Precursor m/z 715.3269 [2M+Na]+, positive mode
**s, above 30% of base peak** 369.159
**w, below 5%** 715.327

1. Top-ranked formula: C19H23FN2O3
2. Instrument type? Bruker timsTOF Pro 2
3. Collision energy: stepped 20/40/60 eV
4. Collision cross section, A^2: 260.8
